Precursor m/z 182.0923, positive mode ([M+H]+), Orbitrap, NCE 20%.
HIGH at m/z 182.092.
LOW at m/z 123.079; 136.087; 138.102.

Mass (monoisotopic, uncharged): 181.0851. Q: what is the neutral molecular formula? C8H11N3O2. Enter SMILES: O=C(O)CN1CCn2ccnc2C1.
